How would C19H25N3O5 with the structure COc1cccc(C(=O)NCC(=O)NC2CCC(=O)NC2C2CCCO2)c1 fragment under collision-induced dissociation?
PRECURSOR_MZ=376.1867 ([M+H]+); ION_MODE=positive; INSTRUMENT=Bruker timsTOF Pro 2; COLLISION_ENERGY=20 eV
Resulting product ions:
- Medium [5–30 %]: 135.0450,164.0707,168.1025,192.0660,376.1866
- Large [> 30 %]: 185.1291,358.1765
CCS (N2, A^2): 193.2
